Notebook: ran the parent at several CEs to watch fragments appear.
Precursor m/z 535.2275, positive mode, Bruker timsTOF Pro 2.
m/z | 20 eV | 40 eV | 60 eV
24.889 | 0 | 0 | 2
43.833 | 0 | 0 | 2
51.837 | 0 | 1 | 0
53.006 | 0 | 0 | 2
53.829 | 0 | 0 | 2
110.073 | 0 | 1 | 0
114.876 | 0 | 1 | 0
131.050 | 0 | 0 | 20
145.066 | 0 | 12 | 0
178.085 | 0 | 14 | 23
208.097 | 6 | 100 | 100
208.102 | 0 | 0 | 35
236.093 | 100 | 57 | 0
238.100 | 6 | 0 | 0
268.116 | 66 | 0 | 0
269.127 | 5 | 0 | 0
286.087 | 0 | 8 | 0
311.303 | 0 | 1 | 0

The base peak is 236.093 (C12H14NO4+) when the collision energy is low and 208.097 (C11H14NO3+) when it is high.
Question: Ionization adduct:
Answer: [2M+H]+
Question: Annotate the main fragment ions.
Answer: 268.116 C13H18NO5+, 236.093 C12H14NO4+, 208.097 C11H14NO3+, 178.085 C10H12NO2+, 131.050 C9H7O+
Question: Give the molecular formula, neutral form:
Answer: C13H17NO5
Question: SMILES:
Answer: COCc1cc(NC(=O)C(C)OC)cc(C(=O)O)c1
